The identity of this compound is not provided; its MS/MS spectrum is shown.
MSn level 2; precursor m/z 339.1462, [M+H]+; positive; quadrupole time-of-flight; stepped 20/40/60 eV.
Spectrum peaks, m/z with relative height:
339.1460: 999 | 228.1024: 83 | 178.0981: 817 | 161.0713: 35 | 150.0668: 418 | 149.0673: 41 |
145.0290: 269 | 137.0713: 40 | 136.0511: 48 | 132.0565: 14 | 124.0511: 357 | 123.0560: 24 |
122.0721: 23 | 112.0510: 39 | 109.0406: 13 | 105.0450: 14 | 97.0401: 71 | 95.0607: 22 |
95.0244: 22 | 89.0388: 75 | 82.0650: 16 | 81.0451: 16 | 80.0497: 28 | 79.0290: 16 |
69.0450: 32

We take [M+H]+, so the intact neutral weighs 339.1462 - 1.0073 = 338.1389 Da.
Searched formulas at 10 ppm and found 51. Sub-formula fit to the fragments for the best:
C15H19FN4O4 -0.3 ppm, 98%
C9H20FN8O3P +2.7 ppm, 99%
C18H18N4O3 +3.1 ppm, 98%
Tie-break: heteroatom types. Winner C18H18N4O3 (+3.1 ppm, RDBE 12); runner-up C9H20FN8O3P needs more element kinds.
Explained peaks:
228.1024 C14H14NO2+, loss of C4H5N3O
178.0981 C9H12N3O+, loss of C9H7NO2
150.0668 C7H8N3O+, loss of C11H11NO2
145.0290 C9H5O2+, loss of C9H14N4O
124.0511 C5H6N3O+, loss of C13H13NO2
Matched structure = N-[1-(3-oxo-3,4-dihydropyrazin-2-yl)piperidin-3-yl]-1-benzofuran-2-carboxamide, C18H18N4O3, O=C(NC1CCCN(c2ncc[nH]c2=O)C1)c1cc2ccccc2o1
